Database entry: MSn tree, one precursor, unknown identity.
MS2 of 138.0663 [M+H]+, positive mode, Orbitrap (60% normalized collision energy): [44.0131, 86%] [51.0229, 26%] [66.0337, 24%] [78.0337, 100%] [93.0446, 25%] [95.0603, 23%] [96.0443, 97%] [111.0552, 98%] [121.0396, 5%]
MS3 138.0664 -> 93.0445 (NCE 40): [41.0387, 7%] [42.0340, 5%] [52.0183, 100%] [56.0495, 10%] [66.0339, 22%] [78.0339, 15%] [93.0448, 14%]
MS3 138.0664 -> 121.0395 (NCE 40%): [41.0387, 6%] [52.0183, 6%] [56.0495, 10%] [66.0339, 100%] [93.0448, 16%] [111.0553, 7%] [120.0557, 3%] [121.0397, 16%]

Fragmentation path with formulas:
C6H8N3O+ -(CH3NO)-> C5H5N2+
C6H8N3O+ -(H3N)-> C6H5N2O+
Determine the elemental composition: C6H7N3O. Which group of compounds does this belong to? Pyridinecarboxylic acids and derivatives. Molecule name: 6-aminonicotinamide. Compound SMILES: NC(=O)c1ccc(N)nc1. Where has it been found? Escherichia coli.
